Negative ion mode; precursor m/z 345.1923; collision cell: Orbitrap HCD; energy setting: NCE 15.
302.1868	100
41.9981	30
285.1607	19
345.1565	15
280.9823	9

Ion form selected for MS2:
[M-H]-
Candidate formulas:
C16H28F2N4S (-2.0 ppm), C18H26N4O3 (-2.6 ppm), C16H25F3N4O (+4.4 ppm); 15 CHNOPSFCl formulas within 5 ppm
Neutral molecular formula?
C18H26N4O3
Elucidated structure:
NC(=O)NC(Cc1ccccc1)C(=O)NCC1CN2CCCC2CO1
